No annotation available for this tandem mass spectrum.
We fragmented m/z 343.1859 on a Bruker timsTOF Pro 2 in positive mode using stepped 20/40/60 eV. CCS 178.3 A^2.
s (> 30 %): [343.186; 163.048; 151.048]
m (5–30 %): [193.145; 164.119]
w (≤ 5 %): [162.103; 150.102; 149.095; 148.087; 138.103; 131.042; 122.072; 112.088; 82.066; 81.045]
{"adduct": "[M+H]+", "formula": "C15H21F3N6", "smiles": "CC(C)c1nc2n(n1)CC(NCc1nccn1CC(F)(F)F)CC2"}
